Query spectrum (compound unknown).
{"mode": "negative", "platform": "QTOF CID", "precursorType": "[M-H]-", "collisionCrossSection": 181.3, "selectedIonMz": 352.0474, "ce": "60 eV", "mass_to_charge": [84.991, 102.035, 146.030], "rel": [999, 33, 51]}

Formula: C13H14F3NO5S
Groups: carboxylic acid; sulfonamide; benzene ring; piperidine; trifluoromethyl
Smiles: O=C(O)C1CCN(S(=O)(=O)c2cccc(OC(F)(F)F)c2)CC1
